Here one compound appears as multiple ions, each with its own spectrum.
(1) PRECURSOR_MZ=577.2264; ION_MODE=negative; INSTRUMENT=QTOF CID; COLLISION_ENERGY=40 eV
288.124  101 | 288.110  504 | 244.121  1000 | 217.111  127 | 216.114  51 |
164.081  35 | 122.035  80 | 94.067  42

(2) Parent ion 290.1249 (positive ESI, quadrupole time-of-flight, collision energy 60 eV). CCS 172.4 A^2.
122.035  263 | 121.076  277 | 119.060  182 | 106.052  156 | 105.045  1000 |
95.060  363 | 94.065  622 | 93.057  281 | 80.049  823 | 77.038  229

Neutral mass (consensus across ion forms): 289.1168 from 577.2264 as [2M-H]-; 289.1176 from 290.1249 as [M+H]+
formula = C13H15N5O3
fragments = from the [2M-H]- precursor, 288.110 C13H14N5O3-, 244.121 C12H14N5O-, 164.081 C8H10N3O-, 122.035 C5H4N3O-
smiles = Cn1ncc(C2CC2)c1C(=O)Nc1cnn(CC(=O)O)c1
name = 2-[4-(4-cyclopropyl-1-methyl-1H-pyrazole-5-amido)-1H-pyrazol-1-yl]acetic acid
